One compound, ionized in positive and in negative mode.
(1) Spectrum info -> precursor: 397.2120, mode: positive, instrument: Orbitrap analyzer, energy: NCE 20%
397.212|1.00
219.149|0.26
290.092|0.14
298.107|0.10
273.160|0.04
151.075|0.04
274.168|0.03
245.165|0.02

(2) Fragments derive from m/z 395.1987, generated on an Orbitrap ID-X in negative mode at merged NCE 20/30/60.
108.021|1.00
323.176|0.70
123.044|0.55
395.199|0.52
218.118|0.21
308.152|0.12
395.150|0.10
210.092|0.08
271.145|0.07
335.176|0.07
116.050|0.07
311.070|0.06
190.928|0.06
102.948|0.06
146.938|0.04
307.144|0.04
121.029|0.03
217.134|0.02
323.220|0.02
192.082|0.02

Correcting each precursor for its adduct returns 396.2047 from 397.2120 as [M+H]+, 396.2060 from 395.1987 as [M-H]-.
Formula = C23H28N2O4
Fragments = from the [M-H]- precursor, 323.176 C20H23N2O2-; 308.152 C19H20N2O2-; 210.092 C14H12NO-; 123.044 C7H7O2-; 108.021 C6H4O2-
Smiles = COc1ccccc1OC(C)C(=O)Nc1cccc(C(=O)N2CCC(C)CC2)c1
